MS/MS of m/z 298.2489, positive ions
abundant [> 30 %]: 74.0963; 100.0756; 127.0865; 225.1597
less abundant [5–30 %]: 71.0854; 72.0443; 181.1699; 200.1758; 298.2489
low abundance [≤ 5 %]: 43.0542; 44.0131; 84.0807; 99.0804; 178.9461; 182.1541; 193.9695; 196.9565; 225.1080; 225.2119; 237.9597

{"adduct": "[M+H]+", "formula": "C16H31N3O2", "fragments": "225.1597 C12H21N2O2+, 200.1758 C10H22N3O+, 127.0865 C6H11N2O+, 100.0756 C5H10NO+, 74.0963 C4H12N+", "neutral_losses": "C4H11N (diethylamine) to 225.1597", "diagnostic_ions": "84.0807 = tetrahydropyridinium (piperidine type)", "rdbe": "3", "smiles": "CCC(CC)C(=O)N1CCC(NC(=O)N(CC)CC)CC1", "instrument": "Orbitrap ID-X", "collision_energy": "20% (normalized)"}
